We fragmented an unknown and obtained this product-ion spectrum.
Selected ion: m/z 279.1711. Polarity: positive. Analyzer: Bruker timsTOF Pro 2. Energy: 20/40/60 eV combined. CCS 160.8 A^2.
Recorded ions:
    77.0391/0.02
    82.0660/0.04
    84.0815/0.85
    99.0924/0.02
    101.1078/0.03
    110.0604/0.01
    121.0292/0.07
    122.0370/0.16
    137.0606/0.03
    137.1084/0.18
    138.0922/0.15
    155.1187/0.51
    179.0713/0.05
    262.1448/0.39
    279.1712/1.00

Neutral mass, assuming [M+H]+: 279.1711 - 1.0073 = 278.1638 Da.
With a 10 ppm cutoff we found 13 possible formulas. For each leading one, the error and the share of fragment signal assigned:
C15H22N2O3 +2.8 ppm, 100%
C9H23N6O2P +6.5 ppm, 93%
C8H19FN8O2 +8.4 ppm, 93%
Formula C15H22N2O3 matches the most product ion signal (+2.8 ppm, 6 rings plus double bonds).
Peak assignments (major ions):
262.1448 C15H20NO3+, loss of ammonia (H3N)
155.1187 C8H15N2O+, loss of C7H8O2
137.1084 C8H13N2+, loss of C7H10O3
122.0370 C7H6O2+, loss of C8H17N2O
84.0815 C5H10N+, loss of C10H13NO3; tetrahydropyridinium (piperidine type)
In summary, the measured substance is COc1ccccc1OCCC(=O)N1CCCC(N)C1, of composition C15H22N2O3.
The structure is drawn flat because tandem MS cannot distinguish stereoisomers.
